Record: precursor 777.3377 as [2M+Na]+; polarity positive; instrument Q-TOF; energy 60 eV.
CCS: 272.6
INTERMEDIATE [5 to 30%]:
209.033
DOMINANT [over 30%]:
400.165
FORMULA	C22H23N3O3
FRAGMENTS	209.033 C10H6N2NaO2+
GROUPS	amide; methoxy; benzene ring; piperidine; pyrazole
SMILES	COc1cccc(C2CCN(C(=O)c3nn(-c4ccccc4)cc3O)CC2)c1
